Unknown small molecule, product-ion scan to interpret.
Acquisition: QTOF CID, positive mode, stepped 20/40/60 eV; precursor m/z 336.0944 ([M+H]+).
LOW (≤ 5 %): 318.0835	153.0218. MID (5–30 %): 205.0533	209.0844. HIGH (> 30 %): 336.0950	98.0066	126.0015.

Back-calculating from [M+H]+, 336.0944 - 1.0073 yields a neutral mass of 335.0871 Da.
Mass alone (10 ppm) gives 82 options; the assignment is C16H18ClN3OS, error +3.6 ppm, RDBE 9.
Main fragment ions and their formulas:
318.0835 C16H17ClN3S+, loss of water (H2O)
209.0844 C11H14ClN2+, loss of C5H5NOS
205.0533 C11H10ClN2+, loss of C5H9NOS
126.0015 C5H4NOS+, loss of C11H15ClN2
98.0066 C4H4NS+, loss of C12H15ClN2O
Substructure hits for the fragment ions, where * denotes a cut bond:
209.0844 *Nc1cc(Cl)ccc1N1CCCCC1
126.0015 *C(=O)c1cnc(C)s1
98.0066 *c1cnc(C)s1
These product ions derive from Cc1ncc(C(=O)Nc2cc(Cl)ccc2N2CCCCC2)s1, molecular formula C16H18ClN3OS.
